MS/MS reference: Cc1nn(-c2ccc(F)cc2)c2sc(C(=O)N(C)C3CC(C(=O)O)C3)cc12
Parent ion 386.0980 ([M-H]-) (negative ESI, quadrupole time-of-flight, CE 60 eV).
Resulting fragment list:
94.9827 <0.78>
136.0109 <0.04>
137.0186 <0.07>
158.0392 <0.04>
189.0043 <0.10>
190.0117 <0.18>
199.0677 <0.04>
207.0417 <0.05>
225.0974 <0.06>
231.0397 <1.00> C12H8FN2S-
